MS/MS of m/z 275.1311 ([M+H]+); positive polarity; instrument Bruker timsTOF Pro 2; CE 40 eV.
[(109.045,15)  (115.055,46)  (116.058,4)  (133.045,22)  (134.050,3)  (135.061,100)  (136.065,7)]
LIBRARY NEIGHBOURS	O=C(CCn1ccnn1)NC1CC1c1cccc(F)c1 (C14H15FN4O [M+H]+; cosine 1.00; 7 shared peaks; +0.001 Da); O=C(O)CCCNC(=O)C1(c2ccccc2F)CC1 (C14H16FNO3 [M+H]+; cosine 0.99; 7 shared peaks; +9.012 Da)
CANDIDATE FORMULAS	C14H15FN4O (+3.0 ppm), C13H19FO5 (+7.9 ppm), C7H12F2N10 (+8.7 ppm), C9H18N6O2S (+9.6 ppm); 21 CHNOPSFCl formulas within 10 ppm
FORMULA	C14H15FN4O
FRAGMENTS	135.061 C9H8F+, 133.045 C9H6F+, 115.055 C9H7+
DIAGNOSTIC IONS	109.045 = fluorobenzyl
SMILES	O=C(CCn1ccnn1)NC1CC1c1ccc(F)cc1
